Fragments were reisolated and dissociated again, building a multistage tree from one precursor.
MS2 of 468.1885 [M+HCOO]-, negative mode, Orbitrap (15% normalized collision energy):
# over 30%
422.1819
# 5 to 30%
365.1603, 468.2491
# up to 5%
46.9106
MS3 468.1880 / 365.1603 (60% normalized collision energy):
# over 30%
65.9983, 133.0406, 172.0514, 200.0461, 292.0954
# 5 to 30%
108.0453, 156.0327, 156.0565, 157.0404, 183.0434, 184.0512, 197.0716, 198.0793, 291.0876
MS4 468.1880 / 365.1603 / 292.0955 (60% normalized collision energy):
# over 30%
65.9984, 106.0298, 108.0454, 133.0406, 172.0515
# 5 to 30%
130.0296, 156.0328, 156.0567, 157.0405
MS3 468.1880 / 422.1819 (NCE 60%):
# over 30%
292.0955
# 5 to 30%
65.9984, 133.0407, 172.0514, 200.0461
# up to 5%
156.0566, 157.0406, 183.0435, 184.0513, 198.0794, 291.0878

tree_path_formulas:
C23H26N5O6-, minus C3H5NO3 gives C20H21N4O3-, minus C4H9O gives C16H12N4O2-
C23H26N5O6-, minus CH2O2 gives C22H24N5O4-
Determine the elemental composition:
C22H25N5O4
Annotation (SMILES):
CNC(=O)Nc1cc(Oc2cncc(C)c2)c(-c2ccc(OCC(C)(C)O)nc2)cn1
